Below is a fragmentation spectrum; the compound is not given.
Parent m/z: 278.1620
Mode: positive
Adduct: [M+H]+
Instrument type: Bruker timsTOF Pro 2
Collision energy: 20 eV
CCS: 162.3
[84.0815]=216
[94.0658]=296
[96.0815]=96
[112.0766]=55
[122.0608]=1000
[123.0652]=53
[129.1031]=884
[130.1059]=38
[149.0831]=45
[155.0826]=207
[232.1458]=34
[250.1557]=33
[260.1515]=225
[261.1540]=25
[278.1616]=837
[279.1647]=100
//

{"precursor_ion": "C13H20N5O2+", "fragments": "260.1515 C13H18N5O+; 155.0826 C7H11N2O2+; 129.1031 C6H13N2O+; 122.0608 C7H8NO+; 112.0766 C6H10NO+; 96.0815 C6H10N+; 94.0658 C6H8N+; 84.0815 C5H10N+", "neutral_losses": "H2O (water) to 260.1515", "formula": "C13H19N5O2", "rdbe": "7", "smiles": "[nH]1nnc2c1CCC(C(=O)NC1CCCCNC1=O)C2"}
